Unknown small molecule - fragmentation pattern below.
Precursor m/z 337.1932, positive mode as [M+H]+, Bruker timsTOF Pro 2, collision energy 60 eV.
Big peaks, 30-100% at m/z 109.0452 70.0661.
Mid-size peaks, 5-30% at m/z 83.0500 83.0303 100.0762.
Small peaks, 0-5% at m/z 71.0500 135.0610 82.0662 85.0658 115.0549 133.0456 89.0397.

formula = C18H25FN2O3
smiles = COC1CCOCC1NC(=O)NCC1(c2ccc(F)cc2)CCC1
